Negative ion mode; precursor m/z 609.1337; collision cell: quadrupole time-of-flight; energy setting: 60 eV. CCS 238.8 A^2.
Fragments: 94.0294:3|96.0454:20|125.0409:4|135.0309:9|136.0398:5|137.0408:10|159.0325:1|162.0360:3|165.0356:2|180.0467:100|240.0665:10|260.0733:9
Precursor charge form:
[2M-H]-
Assigned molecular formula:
C15H12FNO5
Identify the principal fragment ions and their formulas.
260.0733 C14H11FNO3-; 240.0665 C14H10NO3-; 180.0467 C9H7FNO2-; 137.0408 C8H6FO-; 136.0398 C7H6NO2-; 125.0409 C7H6FO-; 96.0454 C5H6NO-; 94.0294 C5H4NO-
Structure, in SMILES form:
O=C(O)c1ccc(CNC(=O)C2Cc3cccc(F)c3O2)o1
So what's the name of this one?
5-{[(7-fluoro-2,3-dihydro-1-benzofuran-2-yl)formamido]methyl}furan-2-carboxylic acid
